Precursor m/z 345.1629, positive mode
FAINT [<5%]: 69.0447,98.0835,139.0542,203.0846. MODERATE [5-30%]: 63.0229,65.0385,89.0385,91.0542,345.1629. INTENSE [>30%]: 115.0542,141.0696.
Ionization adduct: [M+H]+. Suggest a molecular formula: C19H24N2O2S. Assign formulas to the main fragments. 141.0696 C11H9+; 91.0542 C7H7+; 65.0385 C5H5+. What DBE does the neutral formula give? 9. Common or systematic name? 1-(cyclopropanesulfonyl)-4-[(naphthalen-1-yl)methyl]-1,4-diazepane. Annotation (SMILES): O=S(=O)(C1CC1)N1CCCN(Cc2cccc3ccccc23)CC1. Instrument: Orbitrap ID-X, MSn scans merged into one pseudo-MS2. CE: stepped or merged NCE 20/30/40/60.
